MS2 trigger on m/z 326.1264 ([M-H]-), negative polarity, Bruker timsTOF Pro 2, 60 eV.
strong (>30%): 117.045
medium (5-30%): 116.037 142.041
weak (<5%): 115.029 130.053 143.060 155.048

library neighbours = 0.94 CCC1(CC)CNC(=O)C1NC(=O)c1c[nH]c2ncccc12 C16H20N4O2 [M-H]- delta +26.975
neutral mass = 327.1331
formula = C16H17N5O3
fragments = 142.041 C8H4N3-, 117.045 C7H5N2-
smiles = Cc1noc(C2C(C)OCCN2C(=O)c2cc3cnccc3[nH]2)n1
